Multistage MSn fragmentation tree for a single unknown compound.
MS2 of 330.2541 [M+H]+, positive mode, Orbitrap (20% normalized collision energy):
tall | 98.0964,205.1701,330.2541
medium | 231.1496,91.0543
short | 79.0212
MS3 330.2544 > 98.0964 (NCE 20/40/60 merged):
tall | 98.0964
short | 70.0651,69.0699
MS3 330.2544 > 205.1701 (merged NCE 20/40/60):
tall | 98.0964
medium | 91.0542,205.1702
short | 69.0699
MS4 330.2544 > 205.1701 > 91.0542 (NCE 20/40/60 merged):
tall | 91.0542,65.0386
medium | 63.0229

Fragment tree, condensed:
C20H32N3O+ -(C14H20N2O)-> C6H12N+
C20H32N3O+ -(C7H11NO)-> C13H21N2+ -(C6H14N2)-> C7H7+
Elemental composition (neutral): C20H31N3O
Inferred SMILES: O=C(NC1CCCCC1)N(Cc1ccccc1)CC1CCNCC1
